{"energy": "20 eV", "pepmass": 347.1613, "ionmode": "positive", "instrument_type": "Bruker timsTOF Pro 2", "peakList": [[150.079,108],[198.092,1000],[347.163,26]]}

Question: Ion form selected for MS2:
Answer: [M+H]+
Question: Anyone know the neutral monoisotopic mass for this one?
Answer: 346.1542
Question: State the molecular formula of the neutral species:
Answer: C19H18N6O
Question: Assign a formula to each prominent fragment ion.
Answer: 198.092 C13H12NO+, 150.079 C6H8N5+
Question: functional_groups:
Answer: benzene ring; pyridine; pyrazole; pyrimidine
Question: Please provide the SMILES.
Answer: CC(Nc1ncnc2c1cnn2C)c1ccc(Oc2cccnc2)cc1
